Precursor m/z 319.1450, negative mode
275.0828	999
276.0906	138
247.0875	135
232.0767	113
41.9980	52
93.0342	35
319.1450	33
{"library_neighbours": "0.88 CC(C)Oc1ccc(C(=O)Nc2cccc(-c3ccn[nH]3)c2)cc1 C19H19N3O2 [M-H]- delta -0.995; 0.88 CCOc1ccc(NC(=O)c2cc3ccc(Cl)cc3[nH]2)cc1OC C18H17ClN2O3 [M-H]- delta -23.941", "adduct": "[M-H]-", "candidate_formulas": "C20H20N2O2 (-0.6 ppm), C11H22FN6O2P (-1.0 ppm), C13H20N8S (-2.8 ppm), C17H21FN2O3 (-4.2 ppm); 18 CHNOPSFCl formulas within 5 ppm", "formula": "C20H20N2O2", "groups": "amide, benzene ring, pyridine", "smiles": "Cc1ccc2c(NC(=O)c3ccc(OC(C)C)cc3)cccc2n1", "instrument": "Orbitrap ID-X", "collision_energy": "45% (normalized)"}
